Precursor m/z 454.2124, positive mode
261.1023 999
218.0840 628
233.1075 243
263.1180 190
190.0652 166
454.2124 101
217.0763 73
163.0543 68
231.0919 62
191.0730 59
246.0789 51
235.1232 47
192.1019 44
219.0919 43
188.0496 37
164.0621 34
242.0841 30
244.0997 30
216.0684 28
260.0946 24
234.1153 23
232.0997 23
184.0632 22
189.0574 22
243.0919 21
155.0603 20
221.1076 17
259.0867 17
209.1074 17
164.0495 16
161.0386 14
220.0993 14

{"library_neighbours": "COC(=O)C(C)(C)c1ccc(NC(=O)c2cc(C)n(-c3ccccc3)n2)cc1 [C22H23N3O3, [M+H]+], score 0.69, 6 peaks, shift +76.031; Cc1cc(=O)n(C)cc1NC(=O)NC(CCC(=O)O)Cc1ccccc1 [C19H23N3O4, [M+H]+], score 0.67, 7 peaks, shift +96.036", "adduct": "[M+H]+", "candidate_formulas": "C28H27N3O3 (-0.3 ppm), C19H37FN3O2PS2 (+0.5 ppm), C18H36N3O6PS (-2.5 ppm); 77 CHNOPSFCl formulas within 5 ppm", "formula": "C28H27N3O3", "class": "Substituted pyrroles", "name": "SIS3 free base", "smiles": "COc1cc2c(cc1OC)CN(C(=O)C=Cc1c(-c3ccccc3)n(C)c3ncccc13)CC2", "instrument": "Orbitrap ID-X, MSn scans merged into one pseudo-MS2", "collision_energy": "NCE 20/40/45/60 merged"}
